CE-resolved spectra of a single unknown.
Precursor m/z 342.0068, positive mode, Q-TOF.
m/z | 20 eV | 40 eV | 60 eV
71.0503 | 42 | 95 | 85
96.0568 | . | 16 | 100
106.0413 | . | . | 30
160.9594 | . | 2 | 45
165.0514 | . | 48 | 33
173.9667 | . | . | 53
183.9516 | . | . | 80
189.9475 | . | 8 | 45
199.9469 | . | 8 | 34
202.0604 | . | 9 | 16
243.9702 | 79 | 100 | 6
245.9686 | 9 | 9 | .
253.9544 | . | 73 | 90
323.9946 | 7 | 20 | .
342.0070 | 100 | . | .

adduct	[M+H]+
fragments	323.9946 C10H10BrF3N3O+, 253.9544 C6H4BrF3N3+, 243.9702 C5H6BrF3N3+, 173.9667 C4H5BrN3+, 71.0503 C4H7O+
formula	C10H11BrF3N3O2
smiles	O=C(Nc1nn(CC(F)(F)F)cc1Br)C1CCCO1
